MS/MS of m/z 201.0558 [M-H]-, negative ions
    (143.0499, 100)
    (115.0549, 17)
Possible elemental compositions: C12H10O3 (+0.4 ppm), C4H12ClFN4O2 (-1.0 ppm), C10H12F2S (+1.5 ppm), C5H10N6OS (-3.0 ppm), C7H11ClN4O (+4.6 ppm); 6 CHNOPSFCl formulas within 5 ppm. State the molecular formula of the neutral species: C12H10O3. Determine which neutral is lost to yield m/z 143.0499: C2H2O2. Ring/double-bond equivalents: 8. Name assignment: 2-Naphthoxyacetic acid. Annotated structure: c1ccc2ccc(OCC(=O)O)cc2c1. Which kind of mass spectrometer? Orbitrap ID-X. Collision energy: 60% (normalized).
